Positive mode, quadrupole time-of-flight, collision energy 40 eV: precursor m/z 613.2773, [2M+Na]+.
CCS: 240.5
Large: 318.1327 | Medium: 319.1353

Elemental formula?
C16H17N5O
For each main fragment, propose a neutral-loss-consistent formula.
318.1327 C16H17N5NaO+
